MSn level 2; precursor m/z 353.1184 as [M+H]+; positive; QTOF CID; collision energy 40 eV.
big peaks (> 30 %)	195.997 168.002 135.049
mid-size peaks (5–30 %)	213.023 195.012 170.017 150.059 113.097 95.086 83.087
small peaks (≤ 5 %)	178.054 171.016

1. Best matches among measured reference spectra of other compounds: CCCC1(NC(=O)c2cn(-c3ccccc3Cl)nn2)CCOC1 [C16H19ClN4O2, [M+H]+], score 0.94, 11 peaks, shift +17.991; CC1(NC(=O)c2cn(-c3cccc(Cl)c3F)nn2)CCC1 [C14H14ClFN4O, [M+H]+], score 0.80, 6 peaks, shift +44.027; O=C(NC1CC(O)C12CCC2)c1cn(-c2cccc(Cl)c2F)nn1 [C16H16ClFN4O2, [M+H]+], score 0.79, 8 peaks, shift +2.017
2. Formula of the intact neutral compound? C16H18ClFN4O2
3. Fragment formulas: 113.097 C7H13O+; 95.086 C7H11+; 83.087 C6H11+
4. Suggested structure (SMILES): C1COCC1(CCC)NC(=O)c1cn(-c2cccc(Cl)c2F)nn1
